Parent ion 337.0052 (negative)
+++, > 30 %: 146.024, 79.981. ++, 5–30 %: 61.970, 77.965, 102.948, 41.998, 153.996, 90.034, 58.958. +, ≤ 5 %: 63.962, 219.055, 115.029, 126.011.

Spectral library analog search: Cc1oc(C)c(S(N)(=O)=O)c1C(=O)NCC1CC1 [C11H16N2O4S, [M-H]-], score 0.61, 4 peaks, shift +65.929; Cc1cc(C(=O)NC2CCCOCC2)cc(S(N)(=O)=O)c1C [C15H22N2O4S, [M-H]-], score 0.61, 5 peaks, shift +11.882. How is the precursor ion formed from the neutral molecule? [M-H]-. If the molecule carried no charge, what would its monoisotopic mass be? 338.0128. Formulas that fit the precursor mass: C12H4F6N2O3 (-0.4 ppm), C14H11ClN2O4S (-1.0 ppm), C15H12ClFN2S2 (+3.0 ppm), C13H9ClFN4O2P (-3.2 ppm); 66 CHNOPSFCl formulas within 5 ppm. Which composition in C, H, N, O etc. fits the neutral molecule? C14H11ClN2O4S. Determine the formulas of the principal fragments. 79.981 H2NO2S-; 77.965 NO2S-; 63.962 O2S-; 61.970 NOS-; 41.998 CNO-. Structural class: Organoheterocyclic compounds > Isoindoles and derivatives > Isoindolines. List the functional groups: lactam, alcohol, sulfonamide, benzene ring, aryl chloride. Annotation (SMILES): NS(=O)(=O)c1cc(C2(O)NC(=O)c3ccccc32)ccc1Cl. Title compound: chlorthalidone. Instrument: Orbitrap ID-X. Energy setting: NCE 60%.
